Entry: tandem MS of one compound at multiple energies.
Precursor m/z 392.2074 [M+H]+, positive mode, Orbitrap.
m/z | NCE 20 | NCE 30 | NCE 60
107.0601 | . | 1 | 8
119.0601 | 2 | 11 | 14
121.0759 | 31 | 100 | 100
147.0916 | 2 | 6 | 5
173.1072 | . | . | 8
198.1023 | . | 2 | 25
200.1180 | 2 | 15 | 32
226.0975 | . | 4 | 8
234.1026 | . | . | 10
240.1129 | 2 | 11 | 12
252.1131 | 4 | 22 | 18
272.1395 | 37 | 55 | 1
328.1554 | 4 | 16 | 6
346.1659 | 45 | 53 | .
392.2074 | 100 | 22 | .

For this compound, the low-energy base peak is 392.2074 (C22H26N5O2+) and the high-energy base peak is 121.0759 (C7H9N2+).
Q: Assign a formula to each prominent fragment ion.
346.1659 C20H20N5O+, 328.1554 C20H18N5+, 272.1395 C15H18N3O2+, 252.1131 C15H14N3O+, 240.1129 C14H14N3O+, 200.1180 C12H14N3+, 198.1023 C12H12N3+, 121.0759 C7H9N2+
Give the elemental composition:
C22H25N5O2
Report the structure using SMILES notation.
CCOC(=O)c1nc2cc(C)c(C)cc2nc1N1CCN(c2ccccn2)CC1
State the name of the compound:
ETHYL 6,7-DIMETHYL-3-[4-(PYRIDIN-2-YL)PIPERAZIN-1-YL]QUINOXALINE-2-CARBOXYLATE
